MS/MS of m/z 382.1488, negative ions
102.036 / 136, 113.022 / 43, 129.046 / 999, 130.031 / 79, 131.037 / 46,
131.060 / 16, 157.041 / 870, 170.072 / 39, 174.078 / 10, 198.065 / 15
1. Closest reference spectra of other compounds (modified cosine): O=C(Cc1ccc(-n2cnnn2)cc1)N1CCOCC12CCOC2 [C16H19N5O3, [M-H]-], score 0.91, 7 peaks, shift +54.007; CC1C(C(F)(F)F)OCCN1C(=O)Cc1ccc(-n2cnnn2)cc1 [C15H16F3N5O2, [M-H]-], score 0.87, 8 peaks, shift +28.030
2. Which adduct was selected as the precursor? [M-H]-
3. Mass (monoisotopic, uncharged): 383.1558
4. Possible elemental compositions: C20H19F2N5O (+0.8 ppm), C16H31Cl2N3OS (-1.1 ppm), C14H22ClN9O2 (-6.3 ppm); 87 CHNOPSFCl formulas within 10 ppm
5. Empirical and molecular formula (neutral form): C20H19F2N5O
6. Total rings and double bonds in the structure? 13
7. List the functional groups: amide, benzene ring, piperidine, aryl fluoride
8. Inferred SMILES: O=C(Cc1ccc(-n2cnnn2)cc1)N1CCC(c2cccc(F)c2F)CC1
9. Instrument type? Bruker timsTOF Pro 2
10. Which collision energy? 40 eV
11. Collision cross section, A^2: 199.6
